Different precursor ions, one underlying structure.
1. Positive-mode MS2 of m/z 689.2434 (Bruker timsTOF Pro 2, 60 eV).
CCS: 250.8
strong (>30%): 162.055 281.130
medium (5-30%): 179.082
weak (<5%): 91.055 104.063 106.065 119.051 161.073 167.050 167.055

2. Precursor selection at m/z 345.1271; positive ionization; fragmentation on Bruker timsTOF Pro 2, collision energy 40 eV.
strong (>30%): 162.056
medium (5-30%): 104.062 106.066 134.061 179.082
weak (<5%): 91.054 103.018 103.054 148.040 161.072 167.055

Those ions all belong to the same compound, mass 344.1181 from 689.2434 as [2M+H]+, 344.1198 from 345.1271 as [M+H]+.
What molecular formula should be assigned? C18H20N2O3S. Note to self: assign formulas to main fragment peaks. from the [2M+H]+ precursor, 281.130 C17H17N2O2+, 179.082 C9H11N2O2+, 162.055 C9H8NO2+, 104.063 C8H8+. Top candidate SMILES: CNC(=O)c1cccc(C(=O)NC(CS(C)=O)c2ccccc2)c1. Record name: N1-(2-methanesulfinyl-1-phenylethyl)-N3-methylbenzene-1,3-dicarboxamide.
